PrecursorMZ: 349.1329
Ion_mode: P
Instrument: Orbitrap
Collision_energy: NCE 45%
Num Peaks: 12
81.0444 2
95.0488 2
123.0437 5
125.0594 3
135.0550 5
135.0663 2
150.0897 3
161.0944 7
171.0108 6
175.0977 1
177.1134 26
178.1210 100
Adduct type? [M+H]+
Neutral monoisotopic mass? 348.1256
Precursor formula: C16H21N4O3S+
Which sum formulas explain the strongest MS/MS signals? 178.1210 C9H14N4+, 177.1134 C9H13N4+, 171.0108 C7H7O3S+, 161.0944 C9H11N3+, 150.0897 C7H10N4+
Label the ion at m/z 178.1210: C9H14N4+
Identify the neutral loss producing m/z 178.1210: C7H7O3S
Formula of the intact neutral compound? C16H20N4O3S
What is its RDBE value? 9
Functional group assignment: methoxy; aniline nitrogen; sulfonamide; benzene ring; pyrrolidine; pyrimidine
Write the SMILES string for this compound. COc1ccc(S(=O)(=O)NCc2ccnc(N3CCCC3)n2)cc1
